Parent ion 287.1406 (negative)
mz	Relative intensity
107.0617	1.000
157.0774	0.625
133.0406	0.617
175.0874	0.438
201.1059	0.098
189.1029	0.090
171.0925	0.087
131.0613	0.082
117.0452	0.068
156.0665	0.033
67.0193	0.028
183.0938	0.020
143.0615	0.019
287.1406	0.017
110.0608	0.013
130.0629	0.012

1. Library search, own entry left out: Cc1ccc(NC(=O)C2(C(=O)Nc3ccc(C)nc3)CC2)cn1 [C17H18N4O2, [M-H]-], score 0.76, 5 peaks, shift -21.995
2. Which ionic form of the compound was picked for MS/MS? [M-H]-
3. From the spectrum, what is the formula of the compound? C16H20N2O3
4. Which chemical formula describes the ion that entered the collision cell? C16H19N2O3-
5. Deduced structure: CC1CC(=O)Nc2ccccc2N1C(=O)C1CCCOC1
6. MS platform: Bruker timsTOF Pro 2
7. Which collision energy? 40 eV
8. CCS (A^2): 171.5
